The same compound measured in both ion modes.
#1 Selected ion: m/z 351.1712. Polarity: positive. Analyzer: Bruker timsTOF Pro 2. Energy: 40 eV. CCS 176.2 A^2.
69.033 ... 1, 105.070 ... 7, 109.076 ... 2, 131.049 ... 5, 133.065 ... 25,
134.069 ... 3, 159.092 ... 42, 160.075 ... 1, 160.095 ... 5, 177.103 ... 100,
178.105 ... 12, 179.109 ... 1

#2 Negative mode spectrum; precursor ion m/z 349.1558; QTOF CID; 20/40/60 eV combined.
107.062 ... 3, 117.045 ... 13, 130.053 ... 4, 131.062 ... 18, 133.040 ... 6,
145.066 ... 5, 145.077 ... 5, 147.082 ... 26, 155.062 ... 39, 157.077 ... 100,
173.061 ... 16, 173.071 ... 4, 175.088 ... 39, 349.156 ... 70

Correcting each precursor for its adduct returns 350.1639 from 351.1712 as [M+H]+; 350.1631 from 349.1558 as [M-H]-.
Provide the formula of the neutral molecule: C21H22N2O3
Annotated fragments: from the [M+H]+ precursor, 177.103 C10H13N2O+; 159.092 C10H11N2+; 133.065 C9H9O+; 131.049 C9H7O+; 105.070 C8H9+
Molecule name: 2-(3,4-dihydro-2H-1-benzopyran-4-yl)-N-[2-(2-oxopyrrolidin-1-yl)phenyl]acetamide
Proposed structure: O=C(CC1CCOc2ccccc21)Nc1ccccc1N1CCCC1=O
